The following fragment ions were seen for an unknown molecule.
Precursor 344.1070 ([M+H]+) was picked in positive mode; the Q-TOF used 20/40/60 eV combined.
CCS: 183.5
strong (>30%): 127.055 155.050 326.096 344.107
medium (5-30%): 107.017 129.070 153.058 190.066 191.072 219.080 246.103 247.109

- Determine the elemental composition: C17H17N3O3S
- Connectivity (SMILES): CS(=O)(=O)CCn1ccc(NC(=O)c2ccc3ccccc3c2)n1
